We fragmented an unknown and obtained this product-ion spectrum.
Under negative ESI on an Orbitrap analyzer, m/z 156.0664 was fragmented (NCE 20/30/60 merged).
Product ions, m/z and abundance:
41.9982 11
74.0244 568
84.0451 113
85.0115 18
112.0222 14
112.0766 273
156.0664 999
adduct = [M-H]-
neutral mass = 157.0739
precursor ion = C7H10NO3-
fragments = 112.0766 C6H10NO-, 84.0451 C4H6NO-, 74.0244 C2H4NO2-
neutral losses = CO2 (carbon dioxide) to 112.0766
diagnostic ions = 74.0244 = glycinate
formula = C7H11NO3
rdbe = 3
groups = carboxylic acid; amide
smiles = O=C(O)CNC(=O)C1CCC1
